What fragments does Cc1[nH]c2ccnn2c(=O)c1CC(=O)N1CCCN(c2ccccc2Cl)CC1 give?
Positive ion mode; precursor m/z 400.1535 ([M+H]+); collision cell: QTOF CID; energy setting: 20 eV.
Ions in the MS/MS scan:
peaks = [(162.067, 10.5), (190.062, 30.7), (211.101, 88.5), (400.154, 100.0)]
